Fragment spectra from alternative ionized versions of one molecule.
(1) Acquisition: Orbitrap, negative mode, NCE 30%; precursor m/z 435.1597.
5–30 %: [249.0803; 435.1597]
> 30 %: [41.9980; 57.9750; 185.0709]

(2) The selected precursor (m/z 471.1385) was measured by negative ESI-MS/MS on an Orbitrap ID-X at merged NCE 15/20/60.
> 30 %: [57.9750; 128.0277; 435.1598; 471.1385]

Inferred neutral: 436.1670 from 435.1597 as [M-H]-; 436.1691 from 471.1385 as [M+Cl]-
1. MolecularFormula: C22H24N6O2S
2. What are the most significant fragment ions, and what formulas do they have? from the [M-H]- precursor, 249.0803 C11H13N4OS-, 41.9980 CNO-
3. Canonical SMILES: CC1CCCN(c2nn3c(C(=O)NCCc4c[nH]c5ccccc45)cc(=O)nc3s2)C1
